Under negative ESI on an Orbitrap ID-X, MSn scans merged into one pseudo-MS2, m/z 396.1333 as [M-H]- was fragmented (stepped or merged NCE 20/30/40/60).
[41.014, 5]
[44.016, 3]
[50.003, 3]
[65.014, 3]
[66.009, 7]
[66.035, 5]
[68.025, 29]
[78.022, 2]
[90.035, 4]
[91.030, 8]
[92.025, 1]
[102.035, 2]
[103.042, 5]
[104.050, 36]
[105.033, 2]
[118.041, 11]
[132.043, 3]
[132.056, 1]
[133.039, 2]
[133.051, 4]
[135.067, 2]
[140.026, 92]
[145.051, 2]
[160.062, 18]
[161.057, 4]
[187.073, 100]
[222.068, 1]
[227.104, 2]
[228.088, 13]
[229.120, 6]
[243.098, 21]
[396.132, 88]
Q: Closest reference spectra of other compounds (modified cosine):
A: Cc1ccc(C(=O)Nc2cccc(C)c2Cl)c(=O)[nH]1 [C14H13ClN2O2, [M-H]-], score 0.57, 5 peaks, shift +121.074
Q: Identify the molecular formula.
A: C19H20ClN7O
Q: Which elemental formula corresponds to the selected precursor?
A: C19H19ClN7O-
Q: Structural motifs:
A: amide; benzene ring; piperidine; aryl chloride
Q: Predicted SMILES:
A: Cc1ccc(NC(=O)C2CCCN(c3ccc(-n4cncn4)nn3)C2)c(Cl)c1
